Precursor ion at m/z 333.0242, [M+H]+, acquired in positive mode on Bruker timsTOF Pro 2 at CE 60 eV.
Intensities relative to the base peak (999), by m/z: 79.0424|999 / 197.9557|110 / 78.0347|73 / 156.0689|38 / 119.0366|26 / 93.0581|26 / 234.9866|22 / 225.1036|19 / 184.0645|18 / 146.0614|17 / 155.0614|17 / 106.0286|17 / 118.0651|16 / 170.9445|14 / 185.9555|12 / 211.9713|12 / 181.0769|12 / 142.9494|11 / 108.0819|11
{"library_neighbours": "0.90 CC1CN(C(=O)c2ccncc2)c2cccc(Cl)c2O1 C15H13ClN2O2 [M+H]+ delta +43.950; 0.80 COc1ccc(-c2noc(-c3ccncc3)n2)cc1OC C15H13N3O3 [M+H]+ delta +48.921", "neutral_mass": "332.0160", "formula": "C15H13BrN2O2", "precursor_ion": "C15H14BrN2O2+", "smiles": "CC1CN(C(=O)c2ccncc2)c2cc(Br)ccc2O1", "name": "6-bromo-2-methyl-4-(pyridine-4-carbonyl)-3,4-dihydro-2H-1,4-benzoxazine"}
